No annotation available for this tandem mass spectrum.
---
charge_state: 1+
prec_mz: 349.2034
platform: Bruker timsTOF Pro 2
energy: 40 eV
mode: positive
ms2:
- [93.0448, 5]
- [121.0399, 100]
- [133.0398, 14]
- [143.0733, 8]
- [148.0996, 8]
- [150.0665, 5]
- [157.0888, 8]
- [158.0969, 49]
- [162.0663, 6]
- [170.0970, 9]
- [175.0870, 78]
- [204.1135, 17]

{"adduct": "[M+H]+", "neutral_mass": "348.1950", "precursor_ion": "C21H25N4O+", "fragments": "175.0870 C10H11N2O+; 158.0969 C11H12N+; 121.0399 C6H5N2O+", "formula": "C21H24N4O", "rdbe": "12", "groups": "amide; aniline nitrogen; benzene ring; pyridine; indole", "smiles": "Cc1ccc2c(CCNC(=O)c3ccc(NCC4CC4)nc3)c[nH]c2c1"}
